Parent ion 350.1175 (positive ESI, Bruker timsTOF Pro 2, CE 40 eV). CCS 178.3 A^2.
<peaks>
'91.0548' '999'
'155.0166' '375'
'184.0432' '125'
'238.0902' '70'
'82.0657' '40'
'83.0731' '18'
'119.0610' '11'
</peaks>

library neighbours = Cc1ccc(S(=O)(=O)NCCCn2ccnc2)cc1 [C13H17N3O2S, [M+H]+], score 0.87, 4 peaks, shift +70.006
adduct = [M+H]+
neutral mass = 349.1096
formula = C16H19N3O4S
rdbe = 9
smiles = Cc1ccccc1S(=O)(=O)N1CCCC(n2cc(C(=O)O)cn2)C1
